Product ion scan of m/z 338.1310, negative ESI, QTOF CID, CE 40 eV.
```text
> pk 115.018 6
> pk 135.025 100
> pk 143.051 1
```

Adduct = [M-H]-
Formula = C19H18FN3O2
Smiles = C(=O)(NC1CCN(c2ccccn2)CC1)c1cc2cc(F)ccc2o1
Name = 5-fluoro-N-[1-(pyridin-2-yl)piperidin-4-yl]-1-benzofuran-2-carboxamide
